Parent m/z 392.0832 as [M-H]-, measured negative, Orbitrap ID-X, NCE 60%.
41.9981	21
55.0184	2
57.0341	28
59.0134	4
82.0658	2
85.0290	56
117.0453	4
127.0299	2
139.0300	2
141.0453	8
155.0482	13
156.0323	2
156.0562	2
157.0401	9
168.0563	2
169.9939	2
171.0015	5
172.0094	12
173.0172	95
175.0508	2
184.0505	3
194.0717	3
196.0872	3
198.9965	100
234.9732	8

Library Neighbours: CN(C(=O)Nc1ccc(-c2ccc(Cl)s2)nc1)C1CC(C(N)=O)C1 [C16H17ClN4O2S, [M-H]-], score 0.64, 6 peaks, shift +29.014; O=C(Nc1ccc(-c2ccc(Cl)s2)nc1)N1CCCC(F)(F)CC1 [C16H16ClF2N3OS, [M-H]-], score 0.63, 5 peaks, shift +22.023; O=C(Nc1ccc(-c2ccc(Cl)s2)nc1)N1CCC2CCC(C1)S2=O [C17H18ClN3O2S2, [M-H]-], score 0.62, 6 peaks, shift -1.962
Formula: C18H20ClN3O3S
Fragments: 234.9732 C10H4ClN2OS-, 198.9965 C10H3N2OS-, 173.0172 C9H5N2S-, 172.0094 C9H4N2S-, 157.0401 C9H5N2O-, 85.0290 C4H5O2-, 57.0341 C3H5O-, 41.9981 CNO-
Diagnostic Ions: 41.9981 = cyanate
Groups: urea; pyridine; morpholine; thiophene; aryl chloride
Smiles: CC1CN(C(=O)Nc2cccnc2-c2ccc(Cl)s2)CC2(CCOC2)O1
